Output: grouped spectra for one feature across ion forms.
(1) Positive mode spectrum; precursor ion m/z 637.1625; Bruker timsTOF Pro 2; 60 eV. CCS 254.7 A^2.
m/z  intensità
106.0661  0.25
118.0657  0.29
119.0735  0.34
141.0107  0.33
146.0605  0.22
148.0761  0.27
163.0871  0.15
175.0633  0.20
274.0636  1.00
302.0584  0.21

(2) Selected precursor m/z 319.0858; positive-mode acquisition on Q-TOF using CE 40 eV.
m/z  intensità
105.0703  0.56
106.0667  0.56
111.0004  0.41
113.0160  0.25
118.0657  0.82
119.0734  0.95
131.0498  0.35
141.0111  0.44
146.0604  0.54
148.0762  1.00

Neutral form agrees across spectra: 318.0776 from 637.1625 as [2M+H]+, 318.0785 from 319.0858 as [M+H]+.
formula: C16H15ClN2O3
fragments: from the [M+H]+ precursor, 148.0762 C9H10NO+, 146.0604 C9H8NO+, 119.0734 C8H9N+, 118.0657 C8H8N+, 106.0667 C7H8N+
smiles: NC(=O)Cc1ccc(NC(=O)COc2ccc(Cl)cc2)cc1
